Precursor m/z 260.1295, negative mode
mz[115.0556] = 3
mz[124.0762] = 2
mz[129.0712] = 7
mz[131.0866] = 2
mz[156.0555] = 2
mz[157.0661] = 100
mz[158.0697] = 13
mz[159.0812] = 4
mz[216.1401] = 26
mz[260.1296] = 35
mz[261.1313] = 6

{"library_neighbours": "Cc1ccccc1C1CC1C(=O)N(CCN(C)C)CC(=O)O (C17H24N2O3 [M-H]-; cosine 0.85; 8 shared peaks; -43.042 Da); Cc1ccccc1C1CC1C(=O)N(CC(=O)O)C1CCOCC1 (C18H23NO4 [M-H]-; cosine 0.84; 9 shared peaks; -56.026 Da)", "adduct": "[M-H]-", "formula": "C15H19NO3", "fragments": "216.1401 C14H18NO-, 157.0661 C11H9O-, 129.0712 C10H9-", "neutral_losses": "CO2 (carbon dioxide) to 216.1401", "smiles": "CCN(CC(=O)O)C(=O)C1CC1c1ccccc1C", "instrument": "Bruker timsTOF Pro 2", "collision_energy": "stepped 20/40/60 eV", "ccs": "166.2"}
